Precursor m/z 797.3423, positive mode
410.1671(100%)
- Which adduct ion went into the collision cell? [2M+Na]+
- Give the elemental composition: C18H24F3N3O3
- PRECURSOR_FORMULA: C36H48F6N6NaO6+
- Hydrogen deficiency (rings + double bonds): 7
- Instrument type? Bruker timsTOF Pro 2
- Which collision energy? 20 eV
- CCS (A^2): 261.3
